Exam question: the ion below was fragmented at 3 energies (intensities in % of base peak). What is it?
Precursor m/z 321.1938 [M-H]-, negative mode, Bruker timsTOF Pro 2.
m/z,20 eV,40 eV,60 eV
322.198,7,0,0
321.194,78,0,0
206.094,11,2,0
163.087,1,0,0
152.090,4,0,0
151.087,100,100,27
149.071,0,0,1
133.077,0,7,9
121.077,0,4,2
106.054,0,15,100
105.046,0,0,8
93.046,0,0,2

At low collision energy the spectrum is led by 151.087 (C8H11N2O-); at high energy, 106.054 (C6H6N2-) takes over.
{"fragments": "206.094 C10H12N3O2-; 151.087 C8H11N2O-; 106.054 C6H6N2-", "formula": "C16H26N4O3", "name": "rac-3-hydroxy-2-methyl-N-{[(2R,3S)-2-(1H-pyrazol-4-yl)oxan-3-yl]methyl}piperidine-1-carboxamide", "smiles": "c1[nH]ncc1C1OCCCC1CNC(=O)N1CCCC(O)C1C"}
